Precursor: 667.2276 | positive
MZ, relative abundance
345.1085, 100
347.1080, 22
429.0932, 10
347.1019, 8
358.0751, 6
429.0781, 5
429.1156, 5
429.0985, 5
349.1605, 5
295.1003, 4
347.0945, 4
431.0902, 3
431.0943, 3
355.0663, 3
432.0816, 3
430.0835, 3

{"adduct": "[2M+Na]+", "neutral_mass": "322.1197", "formula": "C15H19ClN4O2", "precursor_ion": "C30H38Cl2N8NaO4+", "fragments": "345.1085 C15H19ClN4NaO2+", "instrument": "Bruker timsTOF Pro 2", "collision_energy": "20 eV"}
